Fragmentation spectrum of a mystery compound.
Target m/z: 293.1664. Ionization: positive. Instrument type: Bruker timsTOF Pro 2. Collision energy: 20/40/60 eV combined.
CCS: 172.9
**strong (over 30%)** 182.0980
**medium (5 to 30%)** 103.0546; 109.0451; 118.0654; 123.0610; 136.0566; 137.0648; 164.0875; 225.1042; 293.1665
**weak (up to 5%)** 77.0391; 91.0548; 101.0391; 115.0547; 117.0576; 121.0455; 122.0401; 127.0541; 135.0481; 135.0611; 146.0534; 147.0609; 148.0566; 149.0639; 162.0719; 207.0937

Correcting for [M+H]+, the parent compound comes out at 293.1664 - 1.0073 = 292.1591 Da.
With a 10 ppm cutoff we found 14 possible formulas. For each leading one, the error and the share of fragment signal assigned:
C9H21FN8S -0.9 ppm, 72%
C16H21FN2O2 +1.4 ppm, 100%
C19H20N2O +5.3 ppm, 64%
C9H18F2N8O +6.7 ppm, 81%
C11H24N4O3S +7.6 ppm, 64%
The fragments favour C16H21FN2O2 (+1.4 ppm; RDBE 7).
Interpretation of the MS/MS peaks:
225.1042 C11H14FN2O2+, loss of C5H8
182.0980 C10H13FNO+, loss of C6H9NO
164.0875 C10H11FN+, loss of C6H11NO2
137.0648 C8H8FN+, loss of C8H14NO2
136.0566 C8H7FN+, loss of C8H15NO2
123.0610 C8H8F+, loss of C8H14N2O2
118.0654 C8H8N+, loss of C8H14FNO2
109.0451 C7H6F+, loss of C9H16N2O2; fluorobenzyl
103.0546 C8H7+, loss of C8H15FN2O2
What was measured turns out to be c1(F)ccc(C2CN(C(=O)NC3CCCC3)CCO2)cc1, i.e. C16H21FN2O2.
